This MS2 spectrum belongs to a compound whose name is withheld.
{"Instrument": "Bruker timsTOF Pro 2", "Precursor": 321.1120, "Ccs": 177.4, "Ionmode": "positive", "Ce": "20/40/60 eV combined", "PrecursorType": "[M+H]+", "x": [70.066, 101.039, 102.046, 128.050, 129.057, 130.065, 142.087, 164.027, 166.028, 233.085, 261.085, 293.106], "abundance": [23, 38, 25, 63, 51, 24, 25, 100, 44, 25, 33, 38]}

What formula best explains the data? C15H17ClN4O2. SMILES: COC(=O)C1CCCN1Cc1cn(-c2ccc(Cl)cc2)nn1.
